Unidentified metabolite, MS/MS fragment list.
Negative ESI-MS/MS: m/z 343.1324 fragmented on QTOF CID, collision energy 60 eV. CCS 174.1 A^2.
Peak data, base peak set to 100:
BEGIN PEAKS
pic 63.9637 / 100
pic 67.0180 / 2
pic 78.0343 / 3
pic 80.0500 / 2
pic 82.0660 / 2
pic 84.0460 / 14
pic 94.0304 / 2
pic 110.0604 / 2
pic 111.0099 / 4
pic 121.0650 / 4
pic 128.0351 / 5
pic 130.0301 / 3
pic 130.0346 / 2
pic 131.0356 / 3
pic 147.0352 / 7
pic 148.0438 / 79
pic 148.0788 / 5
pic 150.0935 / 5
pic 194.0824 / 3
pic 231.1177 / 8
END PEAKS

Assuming [M-H]-, what neutral mass results? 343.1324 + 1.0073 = 344.1397 Da.
Mass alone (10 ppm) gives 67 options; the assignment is C15H24N2O5S, error -2.7 ppm, RDBE 5.
Peak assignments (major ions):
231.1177 C10H19N2O2S-, loss of C5H4O3
148.0788 C6H14NOS-, loss of C9H9NO4
148.0438 C5H10NO2S-, loss of C10H13NO3
147.0352 C5H9NO2S-, loss of C10H14NO3
128.0351 C5H6NO3-, loss of C10H17NO2S
84.0460 C4H6NO-, loss of C11H17NO4S
63.9637 O2S-, loss of C15H23N2O3
Annotated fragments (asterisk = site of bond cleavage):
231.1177 *N1CCCC(S(=O)(=O)NC2CCCC2)C1
148.0438 *S(=O)(=O)NC1CCCC1
147.0352 *S(=O)(=O)NC1CCCC1
128.0351 *N(*)C(=O)C1CC1C(=O)O
Match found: C15H24N2O5S / O=C(O)C1CC1C(=O)N1CCCC(S(=O)(=O)NC2CCCC2)C1
